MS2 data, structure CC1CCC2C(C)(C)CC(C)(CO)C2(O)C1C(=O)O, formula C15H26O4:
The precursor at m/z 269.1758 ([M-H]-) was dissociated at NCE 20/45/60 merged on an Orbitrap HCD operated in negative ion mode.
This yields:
> 30 %: 179.1439 [C12H19O-] 239.1644 [C14H23O3-] 269.1743 [C15H25O4-]
5–30 %: 151.1127 [C10H15O-] 195.1749 [C13H23O-]
